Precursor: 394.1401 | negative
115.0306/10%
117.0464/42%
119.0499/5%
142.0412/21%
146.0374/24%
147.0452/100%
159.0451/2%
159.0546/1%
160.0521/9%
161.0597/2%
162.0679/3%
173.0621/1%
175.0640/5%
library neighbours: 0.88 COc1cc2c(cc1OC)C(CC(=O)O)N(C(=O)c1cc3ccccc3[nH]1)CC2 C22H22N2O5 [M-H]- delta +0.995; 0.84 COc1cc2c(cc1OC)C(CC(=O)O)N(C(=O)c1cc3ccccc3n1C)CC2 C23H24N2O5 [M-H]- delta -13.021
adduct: [M-H]-
candidate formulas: C10H25F3N7O2PS (-1.6 ppm), C21H21N3O5 (-1.9 ppm), C17H20ClF2N7 (+9.4 ppm); 128 CHNOPSFCl formulas within 10 ppm
formula: C21H21N3O5
smiles: COc1cc2c(cc1OC)C(CC(=O)O)N(C(=O)c1cccc3cn[nH]c13)CC2
instrument: Bruker timsTOF Pro 2
collision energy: 60 eV
ccs: 195.7
